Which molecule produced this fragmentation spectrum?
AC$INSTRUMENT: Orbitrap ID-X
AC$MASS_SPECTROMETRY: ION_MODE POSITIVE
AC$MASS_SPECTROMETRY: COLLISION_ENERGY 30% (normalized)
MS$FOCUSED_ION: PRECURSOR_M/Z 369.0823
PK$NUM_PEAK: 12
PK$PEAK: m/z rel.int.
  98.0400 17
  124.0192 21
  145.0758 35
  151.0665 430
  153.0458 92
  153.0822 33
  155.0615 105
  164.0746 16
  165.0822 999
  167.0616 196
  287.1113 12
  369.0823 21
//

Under [M+H]+, neutral M equals 369.0823 - 1.0073 = 368.0750 Da.
Mass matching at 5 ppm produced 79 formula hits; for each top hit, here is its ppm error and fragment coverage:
C14H16ClF3N2O4 -0.1 ppm, 99%
C11H13N8O5P +1.0 ppm, 99%
C15H14F2N4O3S -1.2 ppm, 100%
C12H12F4N4O5 +1.7 ppm, 99%
C13H8F4N8O -1.9 ppm, 99%
m/z 98.0400 is explained by C15H14F2N4O3S as C5H5FN+; no subformula of C11H13N8O5P matches it.
best_formula=C15H14F2N4O3S ppm_error=-1.2 rdbe=10
Candidate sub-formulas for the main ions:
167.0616 C8H8FN2O+, loss of C7H7FN2O2S
165.0822 C9H10FN2+, loss of C6H5FN2O3S
155.0615 C7H8FN2O+, loss of C8H7FN2O2S
153.0458 C7H6FN2O+, loss of C8H9FN2O2S
151.0665 C8H8FN2+, loss of C7H7FN2O3S
Record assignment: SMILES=CN1c2ccc(F)cc2N(CCNC(=O)c2ccncc2F)S1(=O)=O; formula=C15H14F2N4O3S
